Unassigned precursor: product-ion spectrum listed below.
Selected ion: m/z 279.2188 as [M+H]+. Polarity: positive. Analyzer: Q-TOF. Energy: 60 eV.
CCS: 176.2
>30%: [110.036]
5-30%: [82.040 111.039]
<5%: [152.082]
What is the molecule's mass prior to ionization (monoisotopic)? 278.2107. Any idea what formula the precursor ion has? C15H27N4O+. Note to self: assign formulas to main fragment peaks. 152.082 C7H10N3O+, 110.036 C4H4N3O+, 82.040 C3H4N3+. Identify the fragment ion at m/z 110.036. C4H4N3O+. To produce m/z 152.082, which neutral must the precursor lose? C8H17N. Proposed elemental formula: C15H26N4O. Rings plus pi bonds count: 5. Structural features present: urea, piperidine, pyrazole. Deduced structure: CCCn1cc(NC(=O)N2CCCCC2C(C)C)cn1.
